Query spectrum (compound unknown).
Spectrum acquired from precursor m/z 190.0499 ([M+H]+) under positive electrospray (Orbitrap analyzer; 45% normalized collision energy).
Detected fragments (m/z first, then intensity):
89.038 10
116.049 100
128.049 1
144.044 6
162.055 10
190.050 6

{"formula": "C10H7NO3", "smiles": "O=C(O)c1coc(-c2ccccc2)n1"}
